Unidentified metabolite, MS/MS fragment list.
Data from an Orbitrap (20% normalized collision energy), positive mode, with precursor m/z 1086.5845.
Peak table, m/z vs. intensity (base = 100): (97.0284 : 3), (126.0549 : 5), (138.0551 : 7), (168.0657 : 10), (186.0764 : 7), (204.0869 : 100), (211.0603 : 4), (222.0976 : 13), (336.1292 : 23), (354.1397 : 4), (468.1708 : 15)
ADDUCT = [M+H]+
FORMULA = C54H87NO21
SMILES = CC(=O)NC1C(OC2CCC3(C)C(CCC4(C)C3CC=C3C5CC(C)(C)CCC5(C(=O)OC5OC(CO)C(O)C(O)C5O)CCC34C)C2(C)C)OC(COC2OCC(O)C(O)C2OC2OCC(O)C(O)C2O)C(O)C1O
